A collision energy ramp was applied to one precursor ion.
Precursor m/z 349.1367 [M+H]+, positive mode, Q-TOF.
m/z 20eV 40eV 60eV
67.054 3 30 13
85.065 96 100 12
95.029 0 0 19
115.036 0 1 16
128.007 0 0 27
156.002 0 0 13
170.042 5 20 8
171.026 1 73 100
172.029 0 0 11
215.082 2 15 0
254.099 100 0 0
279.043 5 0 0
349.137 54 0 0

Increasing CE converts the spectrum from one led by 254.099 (C13H14F2NO2+) to one led by 171.026 (C8H5F2O2+).
Question: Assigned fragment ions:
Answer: 254.099 C13H14F2NO2+; 171.026 C8H5F2O2+; 170.042 C8H6F2NO+; 156.002 C7H2F2O2+; 128.007 C6H2F2O+; 115.036 C6H5F2+; 95.029 C6H4F+; 85.065 C5H9O+
Question: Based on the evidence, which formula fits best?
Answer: C18H18F2N2O3
Question: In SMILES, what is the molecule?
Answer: c1(C(=O)N(CC2CCCO2)c2ccncc2)c(F)cc(OC)cc1F
Question: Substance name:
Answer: 2,6-difluoro-4-methoxy-N-[(oxolan-2-yl)methyl]-N-(pyridin-4-yl)benzamide
